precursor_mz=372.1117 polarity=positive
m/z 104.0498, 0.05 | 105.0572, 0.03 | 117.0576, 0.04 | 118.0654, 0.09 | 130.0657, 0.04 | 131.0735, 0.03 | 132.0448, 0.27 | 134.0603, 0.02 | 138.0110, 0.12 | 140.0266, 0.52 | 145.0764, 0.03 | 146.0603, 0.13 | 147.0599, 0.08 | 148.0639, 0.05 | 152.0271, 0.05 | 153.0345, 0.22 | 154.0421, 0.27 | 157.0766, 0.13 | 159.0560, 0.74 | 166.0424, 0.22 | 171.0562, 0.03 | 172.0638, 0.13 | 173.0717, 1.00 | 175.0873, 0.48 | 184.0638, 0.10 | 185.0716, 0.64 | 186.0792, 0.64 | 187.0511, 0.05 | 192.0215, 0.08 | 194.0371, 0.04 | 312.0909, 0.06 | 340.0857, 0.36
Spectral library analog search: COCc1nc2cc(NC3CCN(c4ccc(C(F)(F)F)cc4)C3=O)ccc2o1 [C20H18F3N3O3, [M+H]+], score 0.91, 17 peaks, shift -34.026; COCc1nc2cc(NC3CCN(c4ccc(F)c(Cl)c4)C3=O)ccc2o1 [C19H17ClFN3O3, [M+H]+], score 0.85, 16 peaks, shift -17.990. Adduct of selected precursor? [M+H]+. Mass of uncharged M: 371.1037. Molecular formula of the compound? C19H18ClN3O3. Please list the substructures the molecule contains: lactam, methoxy, aniline nitrogen, benzene ring, aryl chloride. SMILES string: COCc1nc2cc(NC3CCN(c4ccc(Cl)cc4)C3=O)ccc2o1. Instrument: Bruker timsTOF Pro 2. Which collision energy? 40 eV. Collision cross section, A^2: 196.5.
